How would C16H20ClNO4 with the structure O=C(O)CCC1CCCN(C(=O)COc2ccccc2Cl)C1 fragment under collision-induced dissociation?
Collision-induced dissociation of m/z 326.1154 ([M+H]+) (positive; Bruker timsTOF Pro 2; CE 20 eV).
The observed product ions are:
  126.092 75 C7H12NO+
  127.099 37 C7H13NO+
  140.107 272 C8H14NO+
  141.011 104 C7H6ClO+
  152.107 56 C9H14NO+
  198.113 41 C10H16NO3+
  199.120 45 C10H17NO3+
  264.080 42 C14H15ClNO2+
  280.111 1000 C15H19ClNO2+
  308.106 98 C16H19ClNO3+
  326.116 853 C16H21ClNO4+
